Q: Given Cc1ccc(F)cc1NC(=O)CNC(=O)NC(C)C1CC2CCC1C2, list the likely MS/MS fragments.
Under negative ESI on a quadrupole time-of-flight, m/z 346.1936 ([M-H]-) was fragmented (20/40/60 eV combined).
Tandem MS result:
124.057(311) C7H7FN-
134.041(23) C8H5FN-
163.068(72) C9H8FN2-
181.079(1000) C9H10FN2O-
221.130(93) C12H17N2O2-
CCS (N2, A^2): 185.2
